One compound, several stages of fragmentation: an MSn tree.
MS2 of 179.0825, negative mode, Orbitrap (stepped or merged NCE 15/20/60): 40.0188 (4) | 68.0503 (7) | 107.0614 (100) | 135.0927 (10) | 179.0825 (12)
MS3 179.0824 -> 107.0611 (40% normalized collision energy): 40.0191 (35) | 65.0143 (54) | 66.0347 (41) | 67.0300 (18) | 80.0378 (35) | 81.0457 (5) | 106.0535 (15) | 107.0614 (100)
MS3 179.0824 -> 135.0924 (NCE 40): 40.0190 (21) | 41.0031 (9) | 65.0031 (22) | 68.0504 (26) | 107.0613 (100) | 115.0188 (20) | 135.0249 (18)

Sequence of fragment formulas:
C9H11N2O2- -(C3H4O2)-> C6H7N2-
C9H11N2O2- -(CO2)-> C8H11N2-
{"adduct": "[M-H]-", "formula": "C9H12N2O2", "smiles": "CCn1nc(C2CC2)cc1C(=O)O", "name": "3-cyclopropyl-1-ethyl-1H-pyrazole-5-carboxylic acid"}
